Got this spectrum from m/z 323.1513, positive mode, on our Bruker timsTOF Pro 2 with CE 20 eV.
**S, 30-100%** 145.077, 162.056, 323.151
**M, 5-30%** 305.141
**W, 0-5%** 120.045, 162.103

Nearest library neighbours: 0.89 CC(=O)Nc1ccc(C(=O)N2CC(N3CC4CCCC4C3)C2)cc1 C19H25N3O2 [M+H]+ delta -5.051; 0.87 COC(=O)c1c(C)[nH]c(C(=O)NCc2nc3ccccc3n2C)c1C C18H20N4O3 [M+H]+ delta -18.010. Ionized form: [M+H]+. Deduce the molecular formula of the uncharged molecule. C18H18N4O2. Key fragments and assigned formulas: 305.141 C18H17N4O+, 162.056 C9H8NO2+, 145.077 C9H9N2+, 120.045 C7H6NO+. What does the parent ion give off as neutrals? H2O (water) to 305.141. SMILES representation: CC(=O)Nc1ccc(C(=O)NCCc2nc3ccccc3[nH]2)cc1.
